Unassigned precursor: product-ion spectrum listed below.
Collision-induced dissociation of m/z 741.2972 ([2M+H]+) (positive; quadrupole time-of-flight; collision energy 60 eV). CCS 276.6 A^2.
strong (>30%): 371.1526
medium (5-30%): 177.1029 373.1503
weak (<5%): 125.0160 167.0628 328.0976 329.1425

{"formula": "C21H23ClN2O2", "groups": "amide; benzene ring; aryl chloride", "smiles": "CC(=O)N1CCc2cc(NC(=O)C(c3ccc(Cl)cc3)C(C)C)ccc21"}
